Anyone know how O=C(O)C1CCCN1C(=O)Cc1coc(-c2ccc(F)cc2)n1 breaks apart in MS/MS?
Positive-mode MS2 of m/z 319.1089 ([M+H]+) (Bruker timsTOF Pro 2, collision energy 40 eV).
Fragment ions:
121.0455 999
148.0564 282
70.0657 218
116.0711 208
204.0471 168
176.0513 159
123.0246 110
101.0394 50
